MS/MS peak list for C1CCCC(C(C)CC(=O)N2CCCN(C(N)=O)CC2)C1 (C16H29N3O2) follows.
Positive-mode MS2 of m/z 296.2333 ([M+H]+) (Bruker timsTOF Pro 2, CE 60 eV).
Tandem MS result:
- large, over 30%: 101.108 [C5H13N2+]
- medium, 5 to 30%: 67.054 [C5H7+] 69.070 [C5H9+] 73.076 [C3H9N2+] 77.039 [C6H5+] 79.054 [C6H7+] 81.070 [C6H9+] 84.081 [C5H10N+] 91.055 [C7H7+] 93.070 [C7H9+] 99.056 [C4H7N2O+] 99.091 [C5H11N2+] 107.086 [C8H11+] 109.102 [C8H13+] 127.086 [C6H11N2O+]
- small, up to 5%: 83.086 [C6H11+] 98.084 [C5H10N2+] 135.118 [C10H15+]
